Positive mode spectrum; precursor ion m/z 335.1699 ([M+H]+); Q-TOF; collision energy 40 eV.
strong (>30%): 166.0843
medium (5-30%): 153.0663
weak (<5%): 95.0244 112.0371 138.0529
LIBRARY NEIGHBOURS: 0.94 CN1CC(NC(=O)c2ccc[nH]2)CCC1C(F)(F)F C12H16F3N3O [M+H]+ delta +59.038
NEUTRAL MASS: 334.1617
FORMULA: C14H21F3N4O2
PRECURSOR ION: C14H22F3N4O2+
FRAGMENTS: 166.0843 C7H11F3N+, 153.0663 C7H9N2O2+, 138.0529 C5H7F3N+
SMILES: COCCn1ccc(C(=O)NC2CCC(C(F)(F)F)N(C)C2)n1
